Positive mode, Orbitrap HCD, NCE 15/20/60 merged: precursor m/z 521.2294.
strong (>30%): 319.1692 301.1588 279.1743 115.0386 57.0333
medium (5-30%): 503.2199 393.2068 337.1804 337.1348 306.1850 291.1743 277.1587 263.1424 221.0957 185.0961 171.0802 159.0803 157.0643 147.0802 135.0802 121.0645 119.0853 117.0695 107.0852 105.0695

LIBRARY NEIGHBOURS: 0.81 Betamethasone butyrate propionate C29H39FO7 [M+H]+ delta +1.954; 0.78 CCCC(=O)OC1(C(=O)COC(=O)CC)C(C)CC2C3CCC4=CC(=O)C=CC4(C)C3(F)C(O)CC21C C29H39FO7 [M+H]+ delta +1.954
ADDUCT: [M+H]+
NEUTRAL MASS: 520.2228
FORMULA: C28H37ClO7
PRECURSOR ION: C28H38ClO7+
NAME: Beclomethasone dipropionate
SMILES: CCC(=O)OCC(=O)C1(OC(=O)CC)C(C)CC2C3CCC4=CC(=O)C=CC4(C)C3(Cl)C(O)CC21C
